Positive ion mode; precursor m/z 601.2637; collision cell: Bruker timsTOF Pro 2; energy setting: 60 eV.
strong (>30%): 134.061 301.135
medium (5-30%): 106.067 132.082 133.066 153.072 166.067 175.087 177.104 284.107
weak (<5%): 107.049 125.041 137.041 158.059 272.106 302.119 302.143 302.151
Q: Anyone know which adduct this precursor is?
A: [2M+H]+
Q: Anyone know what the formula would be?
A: C17H17FN2O2
Q: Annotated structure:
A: NC(=O)c1cccc(CN2CCOc3cccc(F)c3C2)c1
